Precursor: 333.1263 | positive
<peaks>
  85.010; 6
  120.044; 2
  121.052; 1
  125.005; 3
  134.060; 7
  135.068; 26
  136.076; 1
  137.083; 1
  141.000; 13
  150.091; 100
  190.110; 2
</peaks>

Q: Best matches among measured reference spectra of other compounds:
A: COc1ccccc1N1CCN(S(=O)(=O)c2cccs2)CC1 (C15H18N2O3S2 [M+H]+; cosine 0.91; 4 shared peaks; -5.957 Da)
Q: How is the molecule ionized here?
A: [M+H]+
Q: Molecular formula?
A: C17H20N2O3S
Q: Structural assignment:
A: COc1ccccc1N1CCN(Cc2ccsc2C(=O)O)CC1
Q: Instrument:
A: Orbitrap ID-X
Q: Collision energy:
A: 60% (normalized)
